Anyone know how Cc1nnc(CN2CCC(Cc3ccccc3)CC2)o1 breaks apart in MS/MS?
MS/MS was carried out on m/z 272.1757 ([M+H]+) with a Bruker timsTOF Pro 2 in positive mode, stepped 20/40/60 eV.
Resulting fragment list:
m/z:
70.0651 91.0546 96.0812 117.0701 188.1441
Abundance:
4 27 8 3 100
annotation:
[C4H8N+] [C7H7+] [C6H10N+] [C9H9+] [C13H18N+]
CCS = 170.0
